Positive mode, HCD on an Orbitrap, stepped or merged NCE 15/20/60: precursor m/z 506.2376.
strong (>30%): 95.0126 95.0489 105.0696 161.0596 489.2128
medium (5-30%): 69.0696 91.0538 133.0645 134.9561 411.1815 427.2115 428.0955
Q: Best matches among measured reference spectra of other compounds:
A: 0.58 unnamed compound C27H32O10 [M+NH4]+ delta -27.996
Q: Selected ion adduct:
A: [M+NH4]+
Q: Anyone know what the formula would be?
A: C26H32O9
Q: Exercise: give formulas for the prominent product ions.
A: 489.2128 C26H33O9+; 161.0596 C10H9O2+; 105.0696 C8H9+
Q: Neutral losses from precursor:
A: H3N (ammonia from the adduct) to 489.2128
Q: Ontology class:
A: Prenol lipids / Triterpenoids
Q: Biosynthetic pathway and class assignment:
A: Terpenoids > Triterpenoids
Q: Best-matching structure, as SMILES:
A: CC1(C)OC(=O)CC(O)C2(C)C1CC(=O)C1(C)C2C(O)CC2(C)C(c3ccoc3)OC(=O)C3OC321
Q: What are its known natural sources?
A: Clausena excavata
